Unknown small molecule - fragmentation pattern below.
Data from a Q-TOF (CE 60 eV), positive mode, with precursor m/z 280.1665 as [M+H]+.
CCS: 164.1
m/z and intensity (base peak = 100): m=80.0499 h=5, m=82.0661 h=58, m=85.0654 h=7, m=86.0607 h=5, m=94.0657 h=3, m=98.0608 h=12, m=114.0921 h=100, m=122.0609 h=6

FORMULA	C14H21N3O3
SMILES	COCC1(C(N)=O)CCCN1Cc1ncc(C2CC2)o1
